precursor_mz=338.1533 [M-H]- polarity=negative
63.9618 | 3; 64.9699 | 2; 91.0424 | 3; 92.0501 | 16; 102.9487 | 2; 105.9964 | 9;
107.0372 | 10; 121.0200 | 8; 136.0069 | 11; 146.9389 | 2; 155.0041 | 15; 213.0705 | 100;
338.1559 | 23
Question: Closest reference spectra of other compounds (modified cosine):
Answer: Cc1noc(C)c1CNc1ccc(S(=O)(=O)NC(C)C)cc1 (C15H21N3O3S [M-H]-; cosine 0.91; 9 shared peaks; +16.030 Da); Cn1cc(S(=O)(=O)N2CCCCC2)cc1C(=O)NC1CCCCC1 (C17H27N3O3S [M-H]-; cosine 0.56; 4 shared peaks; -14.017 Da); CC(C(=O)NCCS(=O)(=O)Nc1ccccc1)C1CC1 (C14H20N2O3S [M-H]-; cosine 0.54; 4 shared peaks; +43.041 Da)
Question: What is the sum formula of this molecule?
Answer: C16H25N3O3S
Question: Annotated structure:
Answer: CC(C)NS(=O)(=O)c1ccc(NC(=O)NC2CCCCC2)cc1
Question: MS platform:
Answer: Orbitrap ID-X
Question: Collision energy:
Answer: stepped or merged NCE 20/30/60
